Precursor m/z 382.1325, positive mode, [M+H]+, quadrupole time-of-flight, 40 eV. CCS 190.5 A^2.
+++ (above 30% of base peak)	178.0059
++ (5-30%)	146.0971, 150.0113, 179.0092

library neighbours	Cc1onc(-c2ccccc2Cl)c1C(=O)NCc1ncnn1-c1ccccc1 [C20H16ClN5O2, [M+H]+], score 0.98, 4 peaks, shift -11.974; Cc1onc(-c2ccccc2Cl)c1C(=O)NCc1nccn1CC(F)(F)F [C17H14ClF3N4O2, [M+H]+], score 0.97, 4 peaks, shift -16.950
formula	C21H20ClN3O2
smiles	Cc1onc(-c2ccccc2Cl)c1C(=O)NC1CCN(c2ccccc2)C1
